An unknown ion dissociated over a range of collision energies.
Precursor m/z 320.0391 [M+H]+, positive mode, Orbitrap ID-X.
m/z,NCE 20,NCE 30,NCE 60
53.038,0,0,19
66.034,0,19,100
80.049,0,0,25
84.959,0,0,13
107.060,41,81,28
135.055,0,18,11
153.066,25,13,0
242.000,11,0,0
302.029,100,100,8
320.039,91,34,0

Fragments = 302.029 C14H13BrN3+; 135.055 C7H7N2O+; 107.060 C6H7N2+
Formula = C14H14BrN3O
Smiles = Cc1cc(NC(=O)c2ncnc(C)c2C)ccc1Br
